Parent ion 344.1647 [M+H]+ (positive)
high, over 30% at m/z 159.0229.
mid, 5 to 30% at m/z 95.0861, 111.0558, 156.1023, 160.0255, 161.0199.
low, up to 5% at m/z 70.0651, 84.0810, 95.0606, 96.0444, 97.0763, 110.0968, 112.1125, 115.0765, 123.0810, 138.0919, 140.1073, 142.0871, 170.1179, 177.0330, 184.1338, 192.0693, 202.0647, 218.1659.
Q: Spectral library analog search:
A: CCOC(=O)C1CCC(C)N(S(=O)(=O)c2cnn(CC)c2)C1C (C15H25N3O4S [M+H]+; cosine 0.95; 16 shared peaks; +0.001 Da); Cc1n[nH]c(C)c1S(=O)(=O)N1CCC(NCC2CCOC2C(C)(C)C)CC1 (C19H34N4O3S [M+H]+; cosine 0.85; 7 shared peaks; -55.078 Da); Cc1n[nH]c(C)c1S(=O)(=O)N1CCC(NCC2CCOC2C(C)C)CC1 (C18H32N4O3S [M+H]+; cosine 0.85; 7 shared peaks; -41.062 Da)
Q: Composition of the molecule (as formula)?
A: C15H25N3O4S
Q: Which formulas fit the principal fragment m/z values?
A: 184.1338 C10H18NO2+, 170.1179 C9H16NO2+, 156.1023 C8H14NO2+, 142.0871 C7H12NO2+, 95.0861 C7H11+, 95.0606 C5H7N2+, 84.0810 C5H10N+, 70.0651 C4H8N+
Q: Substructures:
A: ester, sulfonamide, piperidine, pyrazole
Q: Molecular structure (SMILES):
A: CCOC(=O)C1CCC(C)N(S(=O)(=O)c2cnn(C)c2C)C1C
Q: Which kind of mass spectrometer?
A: Bruker timsTOF Pro 2
Q: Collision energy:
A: 40 eV
Q: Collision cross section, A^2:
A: 173.7
